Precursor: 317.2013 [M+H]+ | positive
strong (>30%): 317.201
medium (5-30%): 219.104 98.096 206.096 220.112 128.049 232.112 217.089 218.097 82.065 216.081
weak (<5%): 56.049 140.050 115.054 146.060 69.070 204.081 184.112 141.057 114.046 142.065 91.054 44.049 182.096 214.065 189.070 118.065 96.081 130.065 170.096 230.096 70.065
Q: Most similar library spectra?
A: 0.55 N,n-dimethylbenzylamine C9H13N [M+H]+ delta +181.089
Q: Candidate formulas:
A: C22H24N2 (+0.2 ppm), C19H25FN2O (-3.4 ppm), C11H27ClF2N6 (-4.3 ppm); 7 CHNOPSFCl formulas within 5 ppm
Q: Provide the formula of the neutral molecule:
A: C22H24N2
Q: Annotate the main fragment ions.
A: 220.112 C16H14N+, 219.104 C16H13N+, 206.096 C15H12N+, 128.049 C9H6N+, 98.096 C6H12N+
Q: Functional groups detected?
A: secondary amine; benzene ring; pyridine; piperidine
Q: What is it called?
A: Pipequaline
Q: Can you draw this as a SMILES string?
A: c1ccc(-c2cc(CCC3CCNCC3)c3ccccc3n2)cc1
Q: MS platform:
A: Orbitrap ID-X, MSn scans merged into one pseudo-MS2
Q: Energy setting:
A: NCE 20/40/60 merged
